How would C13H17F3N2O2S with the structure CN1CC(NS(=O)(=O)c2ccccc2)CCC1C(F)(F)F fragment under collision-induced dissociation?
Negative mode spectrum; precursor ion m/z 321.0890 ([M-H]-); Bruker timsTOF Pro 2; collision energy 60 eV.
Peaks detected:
63.963|5
68.996|3
77.040|14
77.978|6
78.973|3
79.981|4
91.056|2
92.051|75
93.034|9
104.988|4
116.051|8
118.030|4
118.066|17
141.002|100
156.013|55
182.029|53
251.084|3
